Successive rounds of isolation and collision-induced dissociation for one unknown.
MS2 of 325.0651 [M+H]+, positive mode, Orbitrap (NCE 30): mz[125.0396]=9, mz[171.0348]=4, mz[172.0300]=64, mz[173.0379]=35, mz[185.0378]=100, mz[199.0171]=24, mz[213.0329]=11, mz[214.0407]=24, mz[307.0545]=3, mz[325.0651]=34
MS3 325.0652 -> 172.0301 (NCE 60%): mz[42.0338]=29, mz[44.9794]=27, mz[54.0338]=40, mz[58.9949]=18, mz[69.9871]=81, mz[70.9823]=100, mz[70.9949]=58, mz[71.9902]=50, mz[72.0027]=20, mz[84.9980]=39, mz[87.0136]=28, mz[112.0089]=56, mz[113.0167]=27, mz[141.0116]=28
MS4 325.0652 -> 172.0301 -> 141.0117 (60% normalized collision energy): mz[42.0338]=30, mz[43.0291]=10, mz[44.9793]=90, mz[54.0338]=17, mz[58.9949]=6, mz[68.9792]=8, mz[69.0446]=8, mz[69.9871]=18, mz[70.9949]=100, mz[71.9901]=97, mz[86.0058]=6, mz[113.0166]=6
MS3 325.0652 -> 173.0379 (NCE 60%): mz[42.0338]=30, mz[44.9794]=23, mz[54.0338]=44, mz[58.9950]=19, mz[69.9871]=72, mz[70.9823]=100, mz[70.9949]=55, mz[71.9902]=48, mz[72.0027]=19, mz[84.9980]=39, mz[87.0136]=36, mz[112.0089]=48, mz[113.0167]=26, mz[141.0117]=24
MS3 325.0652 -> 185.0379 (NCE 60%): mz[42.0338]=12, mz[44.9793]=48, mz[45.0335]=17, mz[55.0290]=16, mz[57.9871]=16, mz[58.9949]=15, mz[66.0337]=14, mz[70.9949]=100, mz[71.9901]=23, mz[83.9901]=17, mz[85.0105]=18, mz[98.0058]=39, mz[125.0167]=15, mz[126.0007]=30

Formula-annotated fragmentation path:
C14H14FN2O4S+ -(C8H6FO2)-> C6H8N2O2S+ -(CH3O)-> C5H5N2OS+
C14H14FN2O4S+ -(C8H5FO2)-> C6H9N2O2S+
C14H14FN2O4S+ -(C7H5FO2)-> C7H9N2O2S+
Formula	C14H13FN2O4S
Smiles	COC(=O)c1sc(NC(=O)COc2ccccc2F)nc1C
